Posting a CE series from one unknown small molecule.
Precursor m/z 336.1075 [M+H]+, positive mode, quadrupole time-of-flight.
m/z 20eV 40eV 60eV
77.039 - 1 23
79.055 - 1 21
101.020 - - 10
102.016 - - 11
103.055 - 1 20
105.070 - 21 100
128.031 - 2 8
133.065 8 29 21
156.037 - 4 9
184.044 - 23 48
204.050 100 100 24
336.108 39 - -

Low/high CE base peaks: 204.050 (C6H5F3N5+) / 105.070 (C8H9+).
FORMULA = C15H12F3N5O
SMILES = FC(F)(F)c1nnc2ccc(NC3CCOc4ccccc43)nn12
